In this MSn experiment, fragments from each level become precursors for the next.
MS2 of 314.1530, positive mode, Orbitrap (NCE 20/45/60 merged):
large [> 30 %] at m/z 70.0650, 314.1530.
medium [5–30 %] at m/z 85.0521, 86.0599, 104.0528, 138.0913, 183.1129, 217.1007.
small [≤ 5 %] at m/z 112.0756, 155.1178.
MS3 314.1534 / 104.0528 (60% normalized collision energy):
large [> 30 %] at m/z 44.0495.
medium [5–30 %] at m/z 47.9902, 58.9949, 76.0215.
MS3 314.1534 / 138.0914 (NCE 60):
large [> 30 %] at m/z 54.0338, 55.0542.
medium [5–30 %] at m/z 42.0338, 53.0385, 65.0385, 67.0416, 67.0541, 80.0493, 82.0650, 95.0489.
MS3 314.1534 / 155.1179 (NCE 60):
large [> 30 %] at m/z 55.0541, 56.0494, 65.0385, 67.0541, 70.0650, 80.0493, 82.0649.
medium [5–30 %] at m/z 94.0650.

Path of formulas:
C14H24N3O3S+, minus C10H14N2O3 gives C4H10NS+
C14H24N3O3S+, minus C6H12N2O2S gives C8H12NO+
C14H24N3O3S+, minus C6H9NO2S gives C8H15N2O+
{"adduct": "[M+H]+", "formula": "C14H23N3O3S", "smiles": "O=C1NCCCC1N1CCOC(C(=O)N2CCSCC2)C1"}
